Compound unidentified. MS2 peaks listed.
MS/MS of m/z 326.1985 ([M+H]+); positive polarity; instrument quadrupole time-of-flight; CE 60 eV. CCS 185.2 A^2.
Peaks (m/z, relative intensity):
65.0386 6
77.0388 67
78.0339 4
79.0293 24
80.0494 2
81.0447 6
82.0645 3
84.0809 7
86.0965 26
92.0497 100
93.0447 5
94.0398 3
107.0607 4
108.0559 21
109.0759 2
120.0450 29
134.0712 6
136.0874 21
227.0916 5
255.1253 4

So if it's [M+H]+, the molecule itself is 326.1985 - 1.0073 = 325.1912 Da.
There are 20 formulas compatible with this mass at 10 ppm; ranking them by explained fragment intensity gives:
C18H23N5O +3.0 ppm, 100%
C16H28N3O2P -2.1 ppm, 99%
C17H28ClN3O -2.7 ppm, 99%
Equal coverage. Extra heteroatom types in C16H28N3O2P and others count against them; C18H23N5O stands (+3.0 ppm, RDBE 10).
Fragment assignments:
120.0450 C7H6NO+, loss of C11H18N4
92.0497 C6H6N+, loss of C12H18N4O
86.0965 C5H12N+, loss of C13H12N4O
79.0293 C4H3N2+, loss of C14H21N3O
77.0388 C6H5+, loss of C12H19N5O; phenyl
Structural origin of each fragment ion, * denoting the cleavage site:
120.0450 *C(=O)Nc1ccccc1
92.0497 *Nc1ccccc1
79.0293 *c1ccc(*)nn1
77.0388 *c1ccccc1
The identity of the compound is C(C)N1CCCN(c2ccc(C(=O)Nc3ccccc3)nn2)CC1, formula C18H23N5O.
